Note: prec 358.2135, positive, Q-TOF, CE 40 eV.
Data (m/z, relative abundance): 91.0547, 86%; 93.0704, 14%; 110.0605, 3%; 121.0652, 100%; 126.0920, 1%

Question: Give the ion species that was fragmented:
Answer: [M+H]+
Question: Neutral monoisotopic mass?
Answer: 357.2052
Question: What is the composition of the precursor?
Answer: C20H28N3O3+
Question: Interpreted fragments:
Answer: 121.0652 C8H9O+, 93.0704 C7H9+, 91.0547 C7H7+
Question: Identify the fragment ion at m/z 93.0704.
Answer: C7H9+
Question: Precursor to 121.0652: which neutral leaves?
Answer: C12H19N3O2
Question: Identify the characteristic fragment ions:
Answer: 91.0547 = benzyl/tropylium
Question: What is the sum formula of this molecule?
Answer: C20H27N3O3
Question: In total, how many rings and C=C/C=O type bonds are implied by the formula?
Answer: 9
Question: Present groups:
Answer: methoxy; urea; benzene ring
Question: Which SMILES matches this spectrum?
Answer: CCc1noc(CC)c1CNC(=O)N(Cc1ccccc1OC)C1CC1
